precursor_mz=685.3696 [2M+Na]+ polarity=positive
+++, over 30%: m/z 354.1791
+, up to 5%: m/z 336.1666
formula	C18H25N3O3
instrument	Bruker timsTOF Pro 2
collision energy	60 eV
ccs	278.9
